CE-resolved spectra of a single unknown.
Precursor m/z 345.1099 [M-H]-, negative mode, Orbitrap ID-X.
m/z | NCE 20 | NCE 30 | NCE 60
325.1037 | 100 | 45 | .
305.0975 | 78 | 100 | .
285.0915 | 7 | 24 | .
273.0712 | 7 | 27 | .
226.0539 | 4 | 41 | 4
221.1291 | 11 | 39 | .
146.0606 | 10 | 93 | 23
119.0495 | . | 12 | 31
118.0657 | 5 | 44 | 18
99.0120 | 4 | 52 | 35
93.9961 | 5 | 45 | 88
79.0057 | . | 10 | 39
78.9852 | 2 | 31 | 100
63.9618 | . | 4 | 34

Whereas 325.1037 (C12H19F2N2O4S-) is the most intense fragment under gentle conditions, 78.9852 (CH3O2S-) prevails under harsh ones.
{"fragments": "325.1037 C12H19F2N2O4S-, 305.0975 C12H18FN2O4S-, 285.0915 C12H17N2O4S-, 273.0712 C11H14FN2O3S-, 226.0539 C10H12NO3S-, 93.9961 CH4NO2S-, 79.0057 C4HNO-, 78.9852 CH3O2S-", "formula": "C12H21F3N2O4S", "smiles": "N(CC1(OC)CCN(S(C)(=O)=O)CC1)C(=O)CCC(F)(F)F"}
